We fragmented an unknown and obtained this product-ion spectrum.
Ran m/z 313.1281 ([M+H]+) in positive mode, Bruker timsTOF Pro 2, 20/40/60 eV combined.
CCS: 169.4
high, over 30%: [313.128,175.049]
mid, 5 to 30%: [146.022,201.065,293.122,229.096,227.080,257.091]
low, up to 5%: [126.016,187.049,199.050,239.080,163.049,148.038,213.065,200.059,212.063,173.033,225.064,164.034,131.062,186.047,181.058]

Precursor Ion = C14H16F3N4O+
Fragments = 201.065 C9H8F3N2+; 175.049 C7H6F3N2+; 146.022 C6H3F3N+
Formula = C14H15F3N4O
Rdbe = 8
Smiles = Cc1noc(C2CCN(c3ccc(C(F)(F)F)cn3)CC2)n1
Name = 2-[4-(3-methyl-1,2,4-oxadiazol-5-yl)piperidin-1-yl]-5-(trifluoromethyl)pyridine
